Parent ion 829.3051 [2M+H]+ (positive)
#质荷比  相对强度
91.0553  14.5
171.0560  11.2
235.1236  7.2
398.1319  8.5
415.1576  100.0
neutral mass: 414.1492
formula: C24H19FN4O2
precursor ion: C48H39F2N8O4+
smiles: O=C(Nc1ccc(F)c(C(N)=O)c1)c1cn(Cc2ccccc2)nc1-c1ccccc1
instrument: Bruker timsTOF Pro 2
collision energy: 20/40/60 eV combined
ccs: 279.0
